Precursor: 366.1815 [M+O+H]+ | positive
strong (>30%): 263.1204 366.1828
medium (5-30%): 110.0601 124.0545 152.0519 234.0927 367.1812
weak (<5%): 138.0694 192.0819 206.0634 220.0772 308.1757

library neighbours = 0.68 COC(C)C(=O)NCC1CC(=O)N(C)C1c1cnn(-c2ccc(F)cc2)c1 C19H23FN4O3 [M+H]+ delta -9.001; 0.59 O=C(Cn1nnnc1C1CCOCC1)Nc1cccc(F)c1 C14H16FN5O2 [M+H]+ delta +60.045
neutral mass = 349.1802
formula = C18H24FN3O3
precursor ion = C18H25FN3O4+
smiles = CN(C(=O)C1CC(=O)N(CCN2CCOCC2)C1)c1ccc(F)cc1
instrument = Bruker timsTOF Pro 2
collision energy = 20/40/60 eV combined
ccs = 184.1
